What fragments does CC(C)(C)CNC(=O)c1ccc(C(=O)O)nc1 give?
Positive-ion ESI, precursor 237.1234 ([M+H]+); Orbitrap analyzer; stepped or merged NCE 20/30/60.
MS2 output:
41.0384:137 43.0541:231 69.0331:27 71.0851:478 78.0334:31 114.0909:39 209.1281:949 219.0751:23 237.1229:999
